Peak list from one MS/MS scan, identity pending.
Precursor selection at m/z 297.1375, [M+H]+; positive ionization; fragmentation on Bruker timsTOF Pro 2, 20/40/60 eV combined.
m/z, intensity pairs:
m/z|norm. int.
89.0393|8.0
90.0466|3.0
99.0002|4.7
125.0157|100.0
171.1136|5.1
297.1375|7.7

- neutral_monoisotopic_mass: 296.1292
- Which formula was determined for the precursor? C15H22ClN2O2+
- Exercise: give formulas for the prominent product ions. 171.1136 C8H15N2O2+; 125.0157 C7H6Cl+; 89.0393 C7H5+
- Identify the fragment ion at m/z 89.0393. C7H5+
- What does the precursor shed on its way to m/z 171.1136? C7H7Cl
- Do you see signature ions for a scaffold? 125.0157 = chlorobenzyl
- From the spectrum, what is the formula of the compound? C15H21ClN2O2
- rdbe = 6
- Structural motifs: amide, secondary amine, benzene ring, piperazine, aryl chloride
- Top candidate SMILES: CC1CN(C(=O)COCc2ccccc2Cl)CC(C)N1
